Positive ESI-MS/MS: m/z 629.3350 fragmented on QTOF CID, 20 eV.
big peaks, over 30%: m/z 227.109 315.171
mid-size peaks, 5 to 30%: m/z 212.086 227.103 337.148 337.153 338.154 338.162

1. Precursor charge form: [2M+H]+
2. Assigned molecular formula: C18H22N2O3
3. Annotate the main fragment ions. 315.171 C18H23N2O3+
4. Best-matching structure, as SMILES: CNCC(=O)NC(c1cccc(OC)c1)c1cccc(OC)c1
